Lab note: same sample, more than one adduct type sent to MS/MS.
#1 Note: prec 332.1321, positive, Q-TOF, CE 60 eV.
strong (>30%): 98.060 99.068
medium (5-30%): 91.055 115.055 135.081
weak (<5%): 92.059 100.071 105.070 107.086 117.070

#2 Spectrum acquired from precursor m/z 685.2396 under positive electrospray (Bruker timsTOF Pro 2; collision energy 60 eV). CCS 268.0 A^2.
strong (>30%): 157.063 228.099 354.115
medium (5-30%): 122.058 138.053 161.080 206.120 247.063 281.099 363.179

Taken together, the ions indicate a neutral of 331.1248 from 332.1321 as [M+H]+, 331.1252 from 685.2396 as [2M+Na]+.
formula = C18H21NO3S
fragments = from the [M+H]+ precursor, 135.081 C9H11O+; 115.055 C9H7+; 99.068 C5H9NO+; 98.060 C5H8NO+; 91.055 C7H7+
smiles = c1(C)cccc(OC(C)C(=O)NCCS(=O)c2ccccc2)c1
